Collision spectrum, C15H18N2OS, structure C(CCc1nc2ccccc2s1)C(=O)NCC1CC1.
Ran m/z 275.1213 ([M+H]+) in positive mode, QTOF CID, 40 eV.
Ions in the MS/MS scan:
tall (30-100%) | 176.054
medium (5-30%) | 148.022	162.038	204.049
short (0-5%) | 109.011	150.038
CCS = 164.7
